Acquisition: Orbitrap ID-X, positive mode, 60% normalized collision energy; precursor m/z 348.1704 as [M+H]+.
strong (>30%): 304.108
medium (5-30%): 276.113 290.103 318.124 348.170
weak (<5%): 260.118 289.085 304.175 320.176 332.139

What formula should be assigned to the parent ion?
C21H22N3O2+
Major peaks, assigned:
318.124 C19H16N3O2+, 304.108 C18H14N3O2+, 289.085 C17H11N3O2+, 276.113 C17H14N3O+, 260.118 C17H14N3+
Which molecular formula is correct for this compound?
C21H21N3O2
Can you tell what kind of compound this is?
Coumarins and derivatives
Report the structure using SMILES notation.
CCN(CC)c1ccc2cc(-c3nc4ccccc4n3C)c(=O)oc2c1
What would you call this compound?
Coumarin 30
